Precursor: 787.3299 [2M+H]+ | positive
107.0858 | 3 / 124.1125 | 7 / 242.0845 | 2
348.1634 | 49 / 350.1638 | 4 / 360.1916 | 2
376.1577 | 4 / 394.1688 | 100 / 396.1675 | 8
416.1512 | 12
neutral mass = 393.1610
formula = C20H27NO5S
precursor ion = C40H55N2O10S2+
smiles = O=C(O)C1CC2CCCCC2N1C(=O)CS(=O)(=O)CCCc1ccccc1
instrument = Bruker timsTOF Pro 2
collision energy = stepped 20/40/60 eV
ccs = 269.3
